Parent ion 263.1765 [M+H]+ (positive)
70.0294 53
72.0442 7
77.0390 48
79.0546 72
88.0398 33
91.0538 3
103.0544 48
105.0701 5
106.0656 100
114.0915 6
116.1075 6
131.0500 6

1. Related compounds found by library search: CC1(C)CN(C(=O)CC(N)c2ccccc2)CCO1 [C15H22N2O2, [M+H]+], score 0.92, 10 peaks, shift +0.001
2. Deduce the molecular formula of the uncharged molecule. C15H22N2O2
3. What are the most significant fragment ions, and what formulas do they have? 114.0915 C6H12NO+; 106.0656 C7H8N+; 103.0544 C8H7+; 88.0398 C3H6NO2+; 79.0546 C6H7+; 77.0390 C6H5+; 72.0442 C3H6NO+; 70.0294 C3H4NO+
4. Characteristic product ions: 91.0538 = benzyl/tropylium, 77.0390 = phenyl
5. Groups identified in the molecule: amide; primary amine; benzene ring; morpholine
6. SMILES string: CCC1COCCN1C(=O)CC(N)c1ccccc1
7. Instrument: Bruker timsTOF Pro 2
8. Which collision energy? 60 eV
